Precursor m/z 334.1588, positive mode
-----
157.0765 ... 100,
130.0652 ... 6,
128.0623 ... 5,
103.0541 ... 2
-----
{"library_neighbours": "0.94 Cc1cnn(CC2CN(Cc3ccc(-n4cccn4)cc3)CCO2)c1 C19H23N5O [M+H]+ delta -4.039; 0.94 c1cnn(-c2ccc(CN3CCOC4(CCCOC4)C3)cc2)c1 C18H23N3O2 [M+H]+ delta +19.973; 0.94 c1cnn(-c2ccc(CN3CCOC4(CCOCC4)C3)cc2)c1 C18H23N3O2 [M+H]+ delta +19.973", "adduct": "[M+H]+", "formula": "C17H23N3O2S", "groups": "amide, benzene ring, pyrazole", "smiles": "CC(C(=O)NC(C)(C)C)S(=O)Cc1ccc(-n2cccn2)cc1", "name": "N-tert-butyl-2-{[4-(1H-pyrazol-1-yl)phenyl]methanesulfinyl}propanamide", "instrument": "Bruker timsTOF Pro 2", "collision_energy": "40 eV", "ccs": "252.1"}
